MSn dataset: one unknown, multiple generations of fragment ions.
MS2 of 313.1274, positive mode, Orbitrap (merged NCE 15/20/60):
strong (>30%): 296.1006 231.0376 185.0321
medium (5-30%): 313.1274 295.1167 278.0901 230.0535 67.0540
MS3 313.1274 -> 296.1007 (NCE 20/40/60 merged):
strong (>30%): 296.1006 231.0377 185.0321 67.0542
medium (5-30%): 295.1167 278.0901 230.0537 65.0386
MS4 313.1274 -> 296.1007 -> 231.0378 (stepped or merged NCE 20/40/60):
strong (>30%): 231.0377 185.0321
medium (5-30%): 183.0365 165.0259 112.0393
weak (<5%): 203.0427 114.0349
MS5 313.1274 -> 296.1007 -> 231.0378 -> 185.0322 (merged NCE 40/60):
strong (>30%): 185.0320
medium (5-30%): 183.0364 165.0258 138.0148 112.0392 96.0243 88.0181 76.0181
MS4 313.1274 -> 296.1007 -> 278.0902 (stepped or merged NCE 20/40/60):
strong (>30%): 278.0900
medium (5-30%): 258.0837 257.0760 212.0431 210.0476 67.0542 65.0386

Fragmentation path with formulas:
C14H16F3N4O+ -(H3N)-> C14H13F3N3O+ -(H2O)-> C14H11F3N3+
ADDUCT: [M+H]+
FORMULA: C14H15F3N4O
SMILES: NC(CNC(=O)c1cccn2cc(C(F)(F)F)nc12)C1CC1
